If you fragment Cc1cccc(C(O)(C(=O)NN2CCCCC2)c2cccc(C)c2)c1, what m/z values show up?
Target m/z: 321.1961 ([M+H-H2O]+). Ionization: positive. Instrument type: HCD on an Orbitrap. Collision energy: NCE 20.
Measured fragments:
s (over 30%): [84.0808 [C5H10N+],321.1967 [C21H25N2O+]]
m (5 to 30%): [82.0652 [C5H8N+],99.0918 [C5H11N2+],195.1172 [C15H15+],236.1074 [C16H14NO+],237.1152 [C16H15NO+]]
w (up to 5%): [83.0730 [C5H9N+],146.0603 [C9H8NO+],148.0758 [C9H10NO+],201.1391 [C13H17N2+],238.1228 [C16H16NO+]]
